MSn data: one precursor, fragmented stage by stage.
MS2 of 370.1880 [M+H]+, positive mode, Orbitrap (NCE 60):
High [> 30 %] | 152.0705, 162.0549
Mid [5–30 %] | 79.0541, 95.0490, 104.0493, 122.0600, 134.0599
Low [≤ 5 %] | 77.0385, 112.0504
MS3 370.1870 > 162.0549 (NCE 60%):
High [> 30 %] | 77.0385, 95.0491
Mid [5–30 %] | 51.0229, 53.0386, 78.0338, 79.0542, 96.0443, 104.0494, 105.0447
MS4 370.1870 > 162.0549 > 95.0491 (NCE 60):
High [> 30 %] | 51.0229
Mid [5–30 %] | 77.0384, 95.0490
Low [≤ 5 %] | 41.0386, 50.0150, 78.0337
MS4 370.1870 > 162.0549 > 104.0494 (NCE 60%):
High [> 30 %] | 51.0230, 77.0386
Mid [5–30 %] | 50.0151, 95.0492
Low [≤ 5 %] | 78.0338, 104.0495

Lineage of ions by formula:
C19H24N5O3+ -(C10H16N4O)-> C9H8NO2+ -(C2H2O2)-> C7H6N+
FORMULA	C19H23N5O3
SMILES	c1(=O)[nH]nc(C2C(C3CC3)CCN2C(=O)c2cnc3c(c2)CCOC3)n1C
